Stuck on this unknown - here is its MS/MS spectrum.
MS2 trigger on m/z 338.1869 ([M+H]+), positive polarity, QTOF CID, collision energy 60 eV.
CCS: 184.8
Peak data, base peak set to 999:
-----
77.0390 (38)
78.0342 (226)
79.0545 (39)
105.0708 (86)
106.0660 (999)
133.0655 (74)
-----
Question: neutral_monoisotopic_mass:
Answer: 337.1790
Question: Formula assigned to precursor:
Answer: C20H24N3O2+
Question: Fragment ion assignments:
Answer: 133.0655 C9H9O+; 106.0660 C7H8N+; 105.0708 C8H9+; 79.0545 C6H7+; 78.0342 C5H4N+
Question: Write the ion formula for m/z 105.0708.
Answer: C8H9+
Question: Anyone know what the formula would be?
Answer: C20H23N3O2
Question: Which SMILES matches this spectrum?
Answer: C(C)(c1ccccn1)N(C(=O)NC1CCc2c(O)cccc21)C1CC1
